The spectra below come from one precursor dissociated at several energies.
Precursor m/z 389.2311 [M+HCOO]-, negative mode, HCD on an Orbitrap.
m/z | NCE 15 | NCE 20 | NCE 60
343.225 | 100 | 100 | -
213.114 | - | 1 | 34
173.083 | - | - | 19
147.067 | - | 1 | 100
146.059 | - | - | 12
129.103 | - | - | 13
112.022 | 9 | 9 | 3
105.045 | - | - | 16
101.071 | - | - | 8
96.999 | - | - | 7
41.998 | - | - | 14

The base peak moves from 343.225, C18H27N6O-, at the lowest energy to 147.067, C7H7N4-, at the highest.
- For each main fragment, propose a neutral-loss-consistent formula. 343.225 C18H27N6O-; 213.114 C12H13N4-; 173.083 C9H9N4-; 147.067 C7H7N4-; 146.059 C7H6N4-; 129.103 C6H13N2O-; 105.045 C6H5N2-; 41.998 CNO-
- Which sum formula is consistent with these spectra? C18H28N6O
- Inferred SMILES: CCN(CC)CC(=O)NCC1CC(Nc2ncnc3cc(C)[nH]c23)C1
